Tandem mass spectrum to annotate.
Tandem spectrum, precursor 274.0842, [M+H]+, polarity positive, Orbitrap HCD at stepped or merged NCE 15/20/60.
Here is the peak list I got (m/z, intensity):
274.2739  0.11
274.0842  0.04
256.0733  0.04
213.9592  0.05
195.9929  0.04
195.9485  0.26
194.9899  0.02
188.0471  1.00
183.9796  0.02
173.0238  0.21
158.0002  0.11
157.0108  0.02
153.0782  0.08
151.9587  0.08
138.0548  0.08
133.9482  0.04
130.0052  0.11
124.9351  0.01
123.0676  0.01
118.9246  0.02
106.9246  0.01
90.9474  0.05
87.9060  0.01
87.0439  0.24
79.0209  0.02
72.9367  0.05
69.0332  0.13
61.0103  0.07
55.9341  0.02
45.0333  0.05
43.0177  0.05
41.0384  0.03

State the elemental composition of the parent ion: C12H17ClNO4+
What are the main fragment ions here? 188.0471 C8H11ClNO2+; 173.0238 C10H5O3+; 87.0439 C4H7O2+
Fragment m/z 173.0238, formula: C10H5O3+
State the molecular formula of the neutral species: C12H16ClNO4
What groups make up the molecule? amide, alcohol, methoxy, benzene ring, aryl chloride
Write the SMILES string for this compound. COc1cc(NC(=O)CCCO)c(OC)cc1Cl
